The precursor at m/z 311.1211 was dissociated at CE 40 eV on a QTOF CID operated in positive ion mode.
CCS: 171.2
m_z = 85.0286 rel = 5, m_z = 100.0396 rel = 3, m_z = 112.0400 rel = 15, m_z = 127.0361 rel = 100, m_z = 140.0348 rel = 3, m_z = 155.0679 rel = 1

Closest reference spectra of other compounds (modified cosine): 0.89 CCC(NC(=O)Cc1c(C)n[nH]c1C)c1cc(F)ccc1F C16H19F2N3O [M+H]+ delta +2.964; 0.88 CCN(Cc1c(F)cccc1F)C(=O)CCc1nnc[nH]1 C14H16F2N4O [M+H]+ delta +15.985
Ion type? [M+H]+
Candidate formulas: C18H18N2OS (-0.5 ppm), C15H16F2N2O3 (+3.0 ppm), C10H14F4N6O (-8.7 ppm); 45 CHNOPSFCl formulas within 10 ppm
Molecular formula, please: C15H16F2N2O3
Calc. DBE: 8
Proposed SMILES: CCC(NC(=O)COc1cc(C)on1)c1cc(F)ccc1F
